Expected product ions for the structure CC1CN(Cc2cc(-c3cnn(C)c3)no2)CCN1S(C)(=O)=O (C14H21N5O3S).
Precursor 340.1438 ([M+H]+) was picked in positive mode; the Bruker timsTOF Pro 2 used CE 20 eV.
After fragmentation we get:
peakList <- data.frame(masses = c(191.085, 340.144, 162.067, 261.159, 262.167, 164.083, 217.065),
  heights = c(100, 66, 23, 6, 5, 2, 2),
  ion = c("C7H15N2O2S+", "C14H22N5O3S+", "C8H8N3O+", "C13H19N5O+", "C13H20N5O+", "C8H10N3O+", NA))
